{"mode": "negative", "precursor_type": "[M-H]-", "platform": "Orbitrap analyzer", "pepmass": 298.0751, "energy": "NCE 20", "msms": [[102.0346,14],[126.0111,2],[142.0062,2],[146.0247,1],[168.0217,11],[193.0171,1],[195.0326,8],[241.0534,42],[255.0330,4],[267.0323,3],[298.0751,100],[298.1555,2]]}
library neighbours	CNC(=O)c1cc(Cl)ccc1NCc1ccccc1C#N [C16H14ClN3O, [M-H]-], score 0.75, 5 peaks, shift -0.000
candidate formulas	C15H14N3O2P (0.0 ppm), C16H14ClN3O (-0.5 ppm), C8H16Cl2FN7 (-1.5 ppm); 16 CHNOPSFCl formulas within 5 ppm
formula	C16H14ClN3O
smiles	CNC(=O)c1cc(Cl)ccc1NCc1ccc(C#N)cc1
